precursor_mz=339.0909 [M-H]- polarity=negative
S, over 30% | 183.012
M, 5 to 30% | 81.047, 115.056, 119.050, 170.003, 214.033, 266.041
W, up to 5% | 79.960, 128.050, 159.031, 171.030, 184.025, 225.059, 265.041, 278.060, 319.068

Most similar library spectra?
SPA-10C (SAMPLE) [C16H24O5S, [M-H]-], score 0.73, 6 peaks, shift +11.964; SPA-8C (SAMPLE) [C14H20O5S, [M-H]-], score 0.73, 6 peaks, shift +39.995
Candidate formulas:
C17H16N4O2S (-3.6 ppm), C17H16ClF3N2 (+8.1 ppm), C10H18FN4O6P (+9.9 ppm); 88 CHNOPSFCl formulas within 10 ppm
Provide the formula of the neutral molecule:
C17H16N4O2S
Which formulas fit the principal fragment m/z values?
214.033 C12H8NOS-; 81.047 C4H5N2-
Name:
N-(3-carbamoyl-5-methyl-4-phenylthiophen-2-yl)-1-methyl-1H-pyrazole-5-carboxamide
Structure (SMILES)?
Cc1sc(NC(=O)c2ccnn2C)c(C(N)=O)c1-c1ccccc1
Instrument:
Bruker timsTOF Pro 2
Which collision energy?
60 eV
CCS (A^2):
181.8
